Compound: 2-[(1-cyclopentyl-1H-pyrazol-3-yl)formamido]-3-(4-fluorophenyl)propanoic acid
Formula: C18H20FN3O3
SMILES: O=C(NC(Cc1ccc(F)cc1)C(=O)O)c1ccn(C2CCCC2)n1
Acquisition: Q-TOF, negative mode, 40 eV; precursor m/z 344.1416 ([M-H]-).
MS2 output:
165.0379:0.03 / 135.0926:1.00 "C8H11N2-" / 122.0377:0.02 / 121.0452:0.28 "C8H6F-" / 109.0463:0.75 "C7H6F-" / 95.0303:0.04 "C6H4F-" / 67.0300:0.06 "C3H3N2-"
CCS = 185.2
